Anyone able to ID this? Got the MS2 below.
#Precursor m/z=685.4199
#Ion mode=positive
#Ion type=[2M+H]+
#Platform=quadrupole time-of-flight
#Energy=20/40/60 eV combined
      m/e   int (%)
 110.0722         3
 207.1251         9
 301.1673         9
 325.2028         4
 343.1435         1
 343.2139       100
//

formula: C19H26N4O2
smiles: CC(C)c1ccccc1OCC(=O)N1CCC(c2nncn2C)CC1
